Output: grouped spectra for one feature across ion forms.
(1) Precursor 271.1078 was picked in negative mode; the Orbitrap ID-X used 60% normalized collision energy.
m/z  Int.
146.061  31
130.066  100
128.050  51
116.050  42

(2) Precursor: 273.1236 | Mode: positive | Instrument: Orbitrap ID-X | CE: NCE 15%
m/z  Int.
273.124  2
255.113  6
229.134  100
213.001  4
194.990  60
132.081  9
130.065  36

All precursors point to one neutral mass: 272.1151 from 271.1078 as [M-H]-; 272.1163 from 273.1236 as [M+H]+.
- Which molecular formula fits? C15H16N2O3
- Give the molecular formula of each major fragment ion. from the [M-H]- precursor, 146.061 C9H8NO-; 130.066 C9H8N-; 128.050 C9H6N-; 116.050 C8H6N-
- Proposed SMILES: O=C(O)c1cn(CC(=O)N2CCCC2)c2ccccc12
